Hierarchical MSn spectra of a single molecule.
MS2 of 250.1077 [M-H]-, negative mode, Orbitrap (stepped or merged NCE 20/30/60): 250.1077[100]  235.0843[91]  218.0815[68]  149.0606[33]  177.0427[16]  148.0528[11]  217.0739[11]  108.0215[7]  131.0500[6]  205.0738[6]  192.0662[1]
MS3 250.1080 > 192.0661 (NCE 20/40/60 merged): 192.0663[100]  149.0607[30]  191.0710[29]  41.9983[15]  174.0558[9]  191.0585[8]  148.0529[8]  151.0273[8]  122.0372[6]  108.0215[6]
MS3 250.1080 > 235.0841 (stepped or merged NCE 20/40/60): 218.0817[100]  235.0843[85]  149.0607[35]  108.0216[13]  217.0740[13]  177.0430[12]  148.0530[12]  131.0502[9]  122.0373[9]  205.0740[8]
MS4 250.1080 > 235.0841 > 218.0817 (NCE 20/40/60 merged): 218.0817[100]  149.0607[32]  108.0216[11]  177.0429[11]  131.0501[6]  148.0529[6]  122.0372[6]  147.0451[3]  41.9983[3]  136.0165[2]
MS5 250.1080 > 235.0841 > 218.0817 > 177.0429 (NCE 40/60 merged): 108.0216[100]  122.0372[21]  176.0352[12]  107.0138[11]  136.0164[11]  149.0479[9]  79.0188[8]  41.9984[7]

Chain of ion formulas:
C13H16NO4- -(C3H6O)-> C10H10NO3-
C13H16NO4- -(CH3)-> C12H13NO4- -(HO)-> C12H12NO3- -(C3H5)-> C9H7NO3-
Question: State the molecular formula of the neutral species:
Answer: C13H17NO4
Question: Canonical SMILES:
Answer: C=CCc1cc(OC)c(O)c(C(=O)NCCO)c1
Question: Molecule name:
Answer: Alibendol
